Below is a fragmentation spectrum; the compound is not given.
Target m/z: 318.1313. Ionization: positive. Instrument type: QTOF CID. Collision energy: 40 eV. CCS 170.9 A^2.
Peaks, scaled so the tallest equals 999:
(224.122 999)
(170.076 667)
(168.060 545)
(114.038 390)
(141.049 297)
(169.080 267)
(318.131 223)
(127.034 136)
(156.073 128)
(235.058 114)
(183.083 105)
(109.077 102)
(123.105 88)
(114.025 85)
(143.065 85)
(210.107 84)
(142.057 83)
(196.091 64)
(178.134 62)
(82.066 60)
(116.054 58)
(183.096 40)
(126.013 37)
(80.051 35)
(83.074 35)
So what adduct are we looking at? [M+H]+. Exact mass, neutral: 317.1232. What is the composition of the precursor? C13H24N3O2S2+. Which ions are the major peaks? 224.122 C11H18N3S+; 170.076 C7H12N3S+; 168.060 C7H10N3S+. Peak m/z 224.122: C11H18N3S+. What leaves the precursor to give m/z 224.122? C2H6O2S. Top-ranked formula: C13H23N3O2S2. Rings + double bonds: 4. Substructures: aniline nitrogen; piperidine. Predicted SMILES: CCS(=O)(=O)C1CCN(c2nc(C(C)(C)C)ns2)CC1.
